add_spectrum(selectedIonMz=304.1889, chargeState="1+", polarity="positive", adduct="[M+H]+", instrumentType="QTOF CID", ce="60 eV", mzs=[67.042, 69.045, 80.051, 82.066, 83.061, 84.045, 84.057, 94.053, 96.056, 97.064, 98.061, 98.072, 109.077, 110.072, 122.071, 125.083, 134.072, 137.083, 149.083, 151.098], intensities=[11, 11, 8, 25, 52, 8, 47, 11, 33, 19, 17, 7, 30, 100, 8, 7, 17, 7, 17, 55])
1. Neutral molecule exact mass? 303.1808
2. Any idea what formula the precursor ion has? C14H22N7O+
3. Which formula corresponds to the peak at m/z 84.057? C3H6N3+
4. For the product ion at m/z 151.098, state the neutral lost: C7H11N3O
5. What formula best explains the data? C14H21N7O
6. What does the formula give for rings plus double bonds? 8
7. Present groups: amide, tertiary amine, pyrazole
8. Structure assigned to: 3,7-dimethyl-N-[2-(4-methyl-1H-pyrazol-1-yl)ethyl]-5H,6H,7H,8H-[1,2,4]triazolo[4,3-a]pyrazine-6-carboxamide
9. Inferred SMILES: Cc1cnn(CCNC(=O)C2Cn3c(C)nnc3CN2C)c1
